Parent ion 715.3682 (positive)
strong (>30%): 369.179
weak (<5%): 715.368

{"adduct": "[2M+Na]+", "formula": "C19H26N2O4", "rdbe": "8", "instrument": "Bruker timsTOF Pro 2", "collision_energy": "20 eV", "ccs": "278.6"}
